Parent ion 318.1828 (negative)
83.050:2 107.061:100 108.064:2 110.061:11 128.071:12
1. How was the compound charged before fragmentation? [M-H]-
2. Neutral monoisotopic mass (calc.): 319.1896
3. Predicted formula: C17H25N3O3
4. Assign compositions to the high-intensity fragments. 128.071 C6H10NO2-, 110.061 C6H8NO-, 107.061 C6H7N2-
5. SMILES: Cc1cnccc1NC(=O)N1CCCC(C(=O)OC(C)(C)C)C1
6. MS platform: Bruker timsTOF Pro 2
7. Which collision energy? 40 eV
8. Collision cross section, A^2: 181.4
